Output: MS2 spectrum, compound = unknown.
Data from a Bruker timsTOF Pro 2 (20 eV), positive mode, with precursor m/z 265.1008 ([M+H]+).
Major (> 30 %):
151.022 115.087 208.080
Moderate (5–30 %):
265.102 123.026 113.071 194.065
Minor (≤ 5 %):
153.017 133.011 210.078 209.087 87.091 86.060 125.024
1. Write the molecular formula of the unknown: C13H16N2O2S
2. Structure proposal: CN1CCN(C(=O)C2CC2c2ccsc2)CC1=O
